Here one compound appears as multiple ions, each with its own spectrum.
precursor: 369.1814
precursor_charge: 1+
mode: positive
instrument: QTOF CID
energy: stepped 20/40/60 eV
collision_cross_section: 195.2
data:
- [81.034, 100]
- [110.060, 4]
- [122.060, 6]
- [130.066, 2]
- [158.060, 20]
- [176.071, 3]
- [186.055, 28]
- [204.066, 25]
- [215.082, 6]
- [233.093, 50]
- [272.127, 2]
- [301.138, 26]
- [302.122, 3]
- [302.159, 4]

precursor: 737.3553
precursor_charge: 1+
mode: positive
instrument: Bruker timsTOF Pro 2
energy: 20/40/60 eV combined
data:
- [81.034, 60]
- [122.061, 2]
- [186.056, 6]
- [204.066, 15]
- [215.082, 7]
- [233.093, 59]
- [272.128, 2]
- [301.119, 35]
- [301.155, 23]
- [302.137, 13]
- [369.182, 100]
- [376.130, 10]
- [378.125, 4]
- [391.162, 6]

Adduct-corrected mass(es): 368.1741 from 369.1814 as [M+H]+, 368.1740 from 737.3553 as [2M+H]+.
{"formula": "C21H24N2O4", "fragments": "from the [M+H]+ precursor, 233.093 C12H13N2O3+, 204.066 C11H10NO3+, 186.055 C11H8NO2+, 158.060 C10H8NO+, 81.034 C5H5O+", "smiles": "O=C(Nc1ccccc1OC1CCCC1)C1CC(=O)N(Cc2ccco2)C1"}
